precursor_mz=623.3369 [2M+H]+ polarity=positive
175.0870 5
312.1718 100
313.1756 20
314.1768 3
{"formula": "C18H21N3O2", "fragments": "312.1718 C18H22N3O2+, 175.0870 C10H11N2O+", "groups": "amide; methoxy; benzene ring; pyridine; pyrrolidine", "smiles": "COc1cccc(C)c1NC(=O)c1ccc(N2CCCC2)nc1", "name": "N-(2-methoxy-6-methylphenyl)-6-(pyrrolidin-1-yl)pyridine-3-carboxamide", "instrument": "Bruker timsTOF Pro 2", "collision_energy": "20/40/60 eV combined", "ccs": "253.4"}
